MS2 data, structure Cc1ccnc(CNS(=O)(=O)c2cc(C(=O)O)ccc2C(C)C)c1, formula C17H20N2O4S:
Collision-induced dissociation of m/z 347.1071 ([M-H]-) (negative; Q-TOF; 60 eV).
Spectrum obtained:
198.0588 100
119.0631 4
117.0463 3
92.0489 3
79.9801 12
78.9725 38
64.9691 3
63.9616 5
